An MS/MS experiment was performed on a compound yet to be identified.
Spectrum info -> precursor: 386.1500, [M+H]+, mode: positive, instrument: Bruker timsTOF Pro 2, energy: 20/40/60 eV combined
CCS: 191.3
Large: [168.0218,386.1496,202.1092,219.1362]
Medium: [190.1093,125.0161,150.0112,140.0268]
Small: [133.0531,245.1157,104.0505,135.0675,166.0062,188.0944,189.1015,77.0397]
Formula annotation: C18H20ClN7O
Putative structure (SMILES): CCc1nnc(C2CN(C(=O)c3ccc(Cl)cc3NC)Cc3c[nH]nc32)[nH]1
